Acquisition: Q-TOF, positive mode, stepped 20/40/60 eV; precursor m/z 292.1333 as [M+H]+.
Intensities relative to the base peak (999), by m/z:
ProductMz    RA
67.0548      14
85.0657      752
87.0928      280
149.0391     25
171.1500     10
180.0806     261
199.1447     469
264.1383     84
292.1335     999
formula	C11H21N3O4S
smiles	CNS(=O)(=O)N1CCN(C(=O)C2CCCCO2)CC1
